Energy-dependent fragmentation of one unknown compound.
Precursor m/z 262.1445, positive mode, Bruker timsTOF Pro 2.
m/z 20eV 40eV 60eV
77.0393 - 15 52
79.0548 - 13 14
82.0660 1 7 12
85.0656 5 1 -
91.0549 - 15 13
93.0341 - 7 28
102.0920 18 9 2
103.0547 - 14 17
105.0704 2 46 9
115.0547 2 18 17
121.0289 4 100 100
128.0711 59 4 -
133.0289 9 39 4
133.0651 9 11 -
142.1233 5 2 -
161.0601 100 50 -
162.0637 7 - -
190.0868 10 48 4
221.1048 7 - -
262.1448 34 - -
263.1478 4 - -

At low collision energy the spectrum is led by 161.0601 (C10H9O2+); at high energy, 121.0289 (C7H5O2+) takes over.
Question: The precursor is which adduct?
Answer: [M+H]+
Question: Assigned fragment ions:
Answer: 190.0868 C11H12NO2+; 161.0601 C10H9O2+; 133.0651 C9H9O+; 133.0289 C8H5O2+; 128.0711 C6H10NO2+; 121.0289 C7H5O2+; 115.0547 C9H7+; 105.0704 C8H9+
Question: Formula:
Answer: C15H19NO3
Question: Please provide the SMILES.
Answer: C=CCOc1ccccc1C(=O)N1CCC(CO)C1
Question: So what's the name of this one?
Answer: {1-[2-(prop-2-en-1-yloxy)benzoyl]pyrrolidin-3-yl}methanol
